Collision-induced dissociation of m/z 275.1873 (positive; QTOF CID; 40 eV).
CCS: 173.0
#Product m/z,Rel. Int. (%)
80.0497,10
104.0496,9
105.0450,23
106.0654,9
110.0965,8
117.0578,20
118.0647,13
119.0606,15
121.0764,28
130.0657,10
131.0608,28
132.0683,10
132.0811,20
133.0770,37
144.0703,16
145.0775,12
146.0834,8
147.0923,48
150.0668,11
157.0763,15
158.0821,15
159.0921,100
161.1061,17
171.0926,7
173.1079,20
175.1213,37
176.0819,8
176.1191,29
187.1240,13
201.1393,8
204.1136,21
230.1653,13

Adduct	[M+H]+
Formula	C15H22N4O
Name	4-{4-[(cyclopropylmethyl)amino]piperidin-1-yl}pyridine-2-carboxamide
Smiles	NC(=O)c1cc(N2CCC(NCC3CC3)CC2)ccn1
